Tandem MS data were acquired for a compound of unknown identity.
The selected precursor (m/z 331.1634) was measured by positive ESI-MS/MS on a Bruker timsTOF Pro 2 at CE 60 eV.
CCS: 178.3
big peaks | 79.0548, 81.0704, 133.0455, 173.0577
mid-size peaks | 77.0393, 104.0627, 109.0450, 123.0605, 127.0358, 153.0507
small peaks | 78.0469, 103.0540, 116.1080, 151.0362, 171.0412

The [M+H]+ assignment implies a neutral mass of 331.1634 - 1.0073 = 330.1561 Da.
Accurate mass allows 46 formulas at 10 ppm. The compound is C16H21F3N2O2 (+1.9 ppm, 6 rings plus double bonds).
Working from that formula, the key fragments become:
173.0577 C9H8F3+, loss of C7H14N2O2
153.0507 C9H7F2+, loss of C7H15FN2O2
127.0358 C7H5F2+, loss of C9H17FN2O2
123.0605 C8H8F+, loss of C8H14F2N2O2
81.0704 C6H9+, loss of C10H13F3N2O2
Correct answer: Cc1cc(C(F)(F)F)ccc1CNC(=O)NC1CCC(CO)C1 with formula C16H21F3N2O2
